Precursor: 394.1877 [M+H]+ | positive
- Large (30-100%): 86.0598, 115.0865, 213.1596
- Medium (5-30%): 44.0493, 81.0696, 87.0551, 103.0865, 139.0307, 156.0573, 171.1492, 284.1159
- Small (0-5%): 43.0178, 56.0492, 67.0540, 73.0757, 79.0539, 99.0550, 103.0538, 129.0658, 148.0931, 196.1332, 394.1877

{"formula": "C20H28ClN3O3", "precursor_ion": "C20H29ClN3O3+", "fragments": "213.1596 C11H21N2O2+, 171.1492 C9H19N2O+, 139.0307 C8H8Cl+, 115.0865 C5H11N2O+, 86.0598 C4H8NO+", "smiles": "CC(=O)N1CCN(C(=O)NCCc2ccc(Cl)cc2)CCC12CCOCC2", "name": "7-acetyl-N-[2-(4-chlorophenyl)ethyl]-3-oxa-7,10-diazaspiro[5.6]dodecane-10-carboxamide", "instrument": "Orbitrap ID-X", "collision_energy": "stepped or merged NCE 20/30/60"}
